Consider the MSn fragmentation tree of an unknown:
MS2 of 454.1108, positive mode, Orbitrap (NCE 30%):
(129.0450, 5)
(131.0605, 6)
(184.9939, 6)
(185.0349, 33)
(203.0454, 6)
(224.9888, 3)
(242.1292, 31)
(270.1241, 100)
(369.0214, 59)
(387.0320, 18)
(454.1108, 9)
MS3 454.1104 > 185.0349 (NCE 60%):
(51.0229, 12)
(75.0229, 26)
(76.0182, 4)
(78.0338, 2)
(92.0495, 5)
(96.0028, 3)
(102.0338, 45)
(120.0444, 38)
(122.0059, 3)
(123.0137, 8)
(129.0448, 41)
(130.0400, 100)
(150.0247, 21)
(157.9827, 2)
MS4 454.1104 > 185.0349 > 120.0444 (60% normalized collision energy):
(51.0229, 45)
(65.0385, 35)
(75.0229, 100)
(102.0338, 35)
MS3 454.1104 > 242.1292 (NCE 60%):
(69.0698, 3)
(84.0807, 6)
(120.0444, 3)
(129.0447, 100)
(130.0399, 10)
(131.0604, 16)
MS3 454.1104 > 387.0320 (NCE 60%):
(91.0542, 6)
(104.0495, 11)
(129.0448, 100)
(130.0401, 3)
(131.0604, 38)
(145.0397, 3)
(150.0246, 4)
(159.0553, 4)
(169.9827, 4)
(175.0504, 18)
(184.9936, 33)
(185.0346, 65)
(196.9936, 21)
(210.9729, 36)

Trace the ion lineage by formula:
C22H21ClN5O2S+ -(C12H16ClN3S)-> C10H5N2O2+
C22H21ClN5O2S+ -(C8H5ClN2OS)-> C14H16N3O+
C22H21ClN5O2S+ -(C2H11O2)-> C20H10ClN5S+
What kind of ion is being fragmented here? [M+H]+
What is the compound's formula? C22H20ClN5O2S
What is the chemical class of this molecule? Organoheterocyclic compounds > Benzopyrazoles > Indazoles
Suggested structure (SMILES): O=C(Cn1nc(C(=O)N2CCCCC2)c2ccccc21)Nc1nc2ccc(Cl)cc2s1
Name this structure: N~1~-(6-CHLORO-1,3-BENZOTHIAZOL-2-YL)-2-[3-(PIPERIDINOCARBONYL)-1H-INDAZOL-1-YL]ACETAMIDE
